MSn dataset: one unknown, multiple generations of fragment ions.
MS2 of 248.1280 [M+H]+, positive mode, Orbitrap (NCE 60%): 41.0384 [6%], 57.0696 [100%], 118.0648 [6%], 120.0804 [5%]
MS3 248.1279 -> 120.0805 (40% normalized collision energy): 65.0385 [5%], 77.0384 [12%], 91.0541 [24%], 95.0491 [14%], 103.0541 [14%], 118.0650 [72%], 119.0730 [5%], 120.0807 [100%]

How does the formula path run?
C14H18NO3+ -(C6H8O3)-> C8H10N+
{"formula": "C14H17NO3", "smiles": "CC(C)(C)C(=O)N1CCc2cc(C(=O)O)ccc21"}
